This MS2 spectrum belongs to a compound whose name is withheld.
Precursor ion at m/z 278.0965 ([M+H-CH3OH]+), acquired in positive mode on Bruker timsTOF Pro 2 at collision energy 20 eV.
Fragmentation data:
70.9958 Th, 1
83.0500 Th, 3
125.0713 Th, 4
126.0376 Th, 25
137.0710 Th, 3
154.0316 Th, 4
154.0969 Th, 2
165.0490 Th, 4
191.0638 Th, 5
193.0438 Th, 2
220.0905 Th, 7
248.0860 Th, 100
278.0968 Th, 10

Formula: C14H19N3O3S
Smiles: c1(Cc2csc(CC)n2)nc(C2(OC)CCOCC2)no1
